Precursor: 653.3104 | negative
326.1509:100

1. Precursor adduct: [2M-H]-
2. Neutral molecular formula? C18H21N3O3
3. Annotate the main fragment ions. 326.1509 C18H20N3O3-
4. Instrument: Bruker timsTOF Pro 2
5. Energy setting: 20 eV
6. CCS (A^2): 253.6
